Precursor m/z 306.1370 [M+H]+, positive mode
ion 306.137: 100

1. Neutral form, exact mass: 305.1295
2. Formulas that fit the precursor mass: C11H17F2N5O3 (-0.7 ppm), C16H20ClN3O (+0.8 ppm), C13H21ClFN3O2 (-3.0 ppm); 14 CHNOPSFCl formulas within 5 ppm
3. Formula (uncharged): C16H20ClN3O
4. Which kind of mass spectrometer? Orbitrap ID-X
5. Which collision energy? 20% (normalized)
